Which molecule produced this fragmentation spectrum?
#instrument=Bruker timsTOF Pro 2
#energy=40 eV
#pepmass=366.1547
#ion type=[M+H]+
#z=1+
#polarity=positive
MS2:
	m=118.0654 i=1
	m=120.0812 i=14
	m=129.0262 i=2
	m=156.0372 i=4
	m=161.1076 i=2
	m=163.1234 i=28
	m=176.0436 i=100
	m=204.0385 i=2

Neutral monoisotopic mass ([M+H]+): 366.1547 - 1.0073 = 365.1474 Da
Of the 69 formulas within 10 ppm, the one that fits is C17H18F3N5O (+3.0 ppm, RDBE 10).
Which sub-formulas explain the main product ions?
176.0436 C6H5F3N3+, loss of C11H14N2O
163.1234 C10H15N2+, loss of C7H4F3N3O
156.0372 C6H4F2N3+, loss of C11H15FN2O
120.0812 C8H10N+, loss of C9H9F3N4O
The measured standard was 1-(4-phenylpiperazin-1-yl)-2-{[4-(trifluoromethyl)pyrimidin-2-yl]amino}ethan-1-one (C17H18F3N5O), SMILES O=C(CNc1nccc(C(F)(F)F)n1)N1CCN(c2ccccc2)CC1.
